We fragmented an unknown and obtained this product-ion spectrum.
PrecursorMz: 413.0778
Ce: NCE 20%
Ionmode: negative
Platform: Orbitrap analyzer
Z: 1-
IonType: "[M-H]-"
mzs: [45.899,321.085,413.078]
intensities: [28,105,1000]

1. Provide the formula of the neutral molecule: C18H17F3N2O4S
2. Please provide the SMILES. COc1ccc(N2CCCS2(=O)=O)cc1NC(=O)c1cccc(C(F)(F)F)c1
